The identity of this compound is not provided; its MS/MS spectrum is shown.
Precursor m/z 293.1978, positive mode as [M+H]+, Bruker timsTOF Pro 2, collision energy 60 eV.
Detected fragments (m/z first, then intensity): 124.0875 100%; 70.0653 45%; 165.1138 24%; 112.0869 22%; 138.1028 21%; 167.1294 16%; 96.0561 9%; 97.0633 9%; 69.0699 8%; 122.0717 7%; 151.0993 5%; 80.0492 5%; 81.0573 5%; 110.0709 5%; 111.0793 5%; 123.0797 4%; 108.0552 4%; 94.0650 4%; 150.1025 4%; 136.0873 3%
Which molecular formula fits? C15H24N4O2
Suggested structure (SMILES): CC(C)c1nnc2n1CCN(C(=O)COC1CCCC1)C2
